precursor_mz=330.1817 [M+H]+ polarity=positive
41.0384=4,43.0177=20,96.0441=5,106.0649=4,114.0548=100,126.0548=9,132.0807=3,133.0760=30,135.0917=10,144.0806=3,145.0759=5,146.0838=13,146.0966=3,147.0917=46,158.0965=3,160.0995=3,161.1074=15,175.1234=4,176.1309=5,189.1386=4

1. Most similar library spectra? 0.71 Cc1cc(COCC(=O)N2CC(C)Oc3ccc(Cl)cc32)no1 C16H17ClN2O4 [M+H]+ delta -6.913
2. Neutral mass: 329.1739
3. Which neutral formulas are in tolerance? C9H25FN7O3P (+1.1 ppm), C18H23N3O3 (+1.5 ppm), C15H27ClF3NO (+3.3 ppm); 17 CHNOPSFCl formulas within 5 ppm
4. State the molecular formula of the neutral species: C18H23N3O3
5. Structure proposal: Cc1cc(COCC(=O)N2c3ccccc3N(C)CCC2C)no1
6. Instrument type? Orbitrap ID-X
7. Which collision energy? NCE 60
